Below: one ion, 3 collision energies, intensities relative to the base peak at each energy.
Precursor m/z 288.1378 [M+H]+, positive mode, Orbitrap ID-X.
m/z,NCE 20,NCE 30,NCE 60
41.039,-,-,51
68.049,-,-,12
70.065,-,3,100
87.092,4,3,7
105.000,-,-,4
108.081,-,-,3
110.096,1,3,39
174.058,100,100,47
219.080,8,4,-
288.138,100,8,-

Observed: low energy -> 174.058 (C7H12NO2S+) base peak; high energy -> 70.065 (C4H8N+) base peak.
FRAGMENTS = 174.058 C7H12NO2S+, 110.096 C7H12N+, 70.065 C4H8N+, 68.049 C4H6N+, 41.039 C3H5+
FORMULA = C12H21N3O3S
SMILES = O=C(C1CCCN1S(=O)(=O)C1CC1)N1CCNCC1
